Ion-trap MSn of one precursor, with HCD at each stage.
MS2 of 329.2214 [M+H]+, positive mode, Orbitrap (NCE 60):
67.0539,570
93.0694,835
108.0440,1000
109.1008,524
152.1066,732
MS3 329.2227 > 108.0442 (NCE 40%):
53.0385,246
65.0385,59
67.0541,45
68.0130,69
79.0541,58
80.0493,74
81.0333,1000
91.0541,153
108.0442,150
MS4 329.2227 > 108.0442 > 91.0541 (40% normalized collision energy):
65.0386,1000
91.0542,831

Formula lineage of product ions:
C20H29N2O2+ -(C14H23NO)-> C6H6NO+
{"formula": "C20H28N2O2", "smiles": "O=C(CC1CC2CCC(C1)N2)Nc1ccc(OC2CCCC2)cc1"}
